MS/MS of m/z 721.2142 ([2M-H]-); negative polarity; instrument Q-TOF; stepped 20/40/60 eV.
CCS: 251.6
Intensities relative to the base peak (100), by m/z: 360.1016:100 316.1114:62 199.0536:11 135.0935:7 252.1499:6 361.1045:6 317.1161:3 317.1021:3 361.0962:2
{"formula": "C17H19N3O4S", "smiles": "O=C(O)c1cccc2c1N(S(=O)(=O)c1cnn(C3CCCC3)c1)CC2", "name": "1-[(1-cyclopentyl-1H-pyrazol-4-yl)sulfonyl]-2,3-dihydro-1H-indole-7-carboxylic acid"}
